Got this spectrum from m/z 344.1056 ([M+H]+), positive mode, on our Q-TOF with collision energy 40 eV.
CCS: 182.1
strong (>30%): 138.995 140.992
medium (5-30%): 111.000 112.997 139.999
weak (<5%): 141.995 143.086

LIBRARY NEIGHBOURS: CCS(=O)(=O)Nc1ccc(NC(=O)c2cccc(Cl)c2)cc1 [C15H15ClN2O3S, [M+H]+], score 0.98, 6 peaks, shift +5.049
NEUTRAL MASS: 343.0975
FORMULA: C19H18ClNO3
PRECURSOR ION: C19H19ClNO3+
GROUPS: carboxylic acid, amide, benzene ring, piperidine, aryl chloride
SMILES: O=C(O)c1ccccc1C1CCN(C(=O)c2ccc(Cl)cc2)CC1
NAME: 2-[1-(4-chlorobenzoyl)piperidin-4-yl]benzoic acid
